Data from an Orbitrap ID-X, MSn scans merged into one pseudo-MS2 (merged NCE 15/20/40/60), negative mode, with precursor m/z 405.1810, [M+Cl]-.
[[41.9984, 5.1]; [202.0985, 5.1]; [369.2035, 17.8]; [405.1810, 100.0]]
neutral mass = 370.2117
formula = C19H26N6O2
neutral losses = ClH (hydrogen chloride) to 369.2035
diagnostic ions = 41.9984 = cyanate
rdbe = 10
smiles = Cn1nc(C)c(CC(=O)NC2CC(=O)N(C3CC3)C2c2ccnn2C)c1C
